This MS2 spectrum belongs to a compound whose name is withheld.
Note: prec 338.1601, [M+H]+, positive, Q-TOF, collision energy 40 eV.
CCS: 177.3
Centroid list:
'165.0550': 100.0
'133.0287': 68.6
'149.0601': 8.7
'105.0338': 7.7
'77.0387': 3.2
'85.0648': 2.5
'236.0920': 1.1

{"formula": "C17H23NO6", "smiles": "COc1ccc(CNC(=O)C(C)OCC2CCCO2)cc1C(=O)O"}
